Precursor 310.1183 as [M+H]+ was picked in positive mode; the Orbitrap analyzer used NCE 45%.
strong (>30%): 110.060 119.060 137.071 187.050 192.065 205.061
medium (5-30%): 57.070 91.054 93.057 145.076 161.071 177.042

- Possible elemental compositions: C17H15N3O3 (-1.0 ppm), C8H17FN7O3P (-1.4 ppm), C11H16N7O2P (+2.3 ppm); 21 CHNOPSFCl formulas within 5 ppm
- Based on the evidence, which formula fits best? C17H15N3O3
- Which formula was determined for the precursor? C17H16N3O3+
- What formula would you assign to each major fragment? 187.050 C10H7N2O2+, 161.071 C9H9N2O+, 119.060 C7H7N2+, 110.060 C6H8NO+, 93.057 C6H7N+
- How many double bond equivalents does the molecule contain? 12
- Suggested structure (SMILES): COc1ccccc1NC(=O)c1cnc2ccc(C)cn2c1=O
